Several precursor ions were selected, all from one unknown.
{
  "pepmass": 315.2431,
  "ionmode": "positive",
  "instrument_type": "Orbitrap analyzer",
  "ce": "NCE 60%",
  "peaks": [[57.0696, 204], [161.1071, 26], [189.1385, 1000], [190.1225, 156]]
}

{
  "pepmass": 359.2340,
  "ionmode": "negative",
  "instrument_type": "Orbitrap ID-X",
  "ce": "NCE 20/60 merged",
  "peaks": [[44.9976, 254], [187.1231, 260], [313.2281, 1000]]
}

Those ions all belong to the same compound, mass 314.2358 from 315.2431 as [M+H]+, 314.2358 from 359.2340 as [M+HCOO]-.
Candidate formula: C20H30N2O. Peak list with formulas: from the [M+HCOO]- precursor, 313.2281 C20H29N2O-. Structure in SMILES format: CCCC(CCC)C(=O)Nc1c2c(nc3c1CCC3)CCCC2. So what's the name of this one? N-{1H,2H,3H,5H,6H,7H,8H-CYCLOPENTA[B]QUINOLIN-9-YL}-2-PROPYLPENTANAMIDE.
